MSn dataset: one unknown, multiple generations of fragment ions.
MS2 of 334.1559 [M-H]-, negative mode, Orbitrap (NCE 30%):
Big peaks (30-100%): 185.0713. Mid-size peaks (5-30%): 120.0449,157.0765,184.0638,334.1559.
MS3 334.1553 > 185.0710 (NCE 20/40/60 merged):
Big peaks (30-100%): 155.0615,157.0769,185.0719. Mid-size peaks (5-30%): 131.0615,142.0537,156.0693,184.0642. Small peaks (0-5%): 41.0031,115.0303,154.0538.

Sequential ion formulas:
C20H20N3O2- -(C9H11NO)-> C11H9N2O-
- Anyone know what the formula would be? C20H21N3O2
- Annotated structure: c1cc(C)cc2[nH]c(C3CC(=O)N(c4ccc(OCC)cc4)C3)nc12
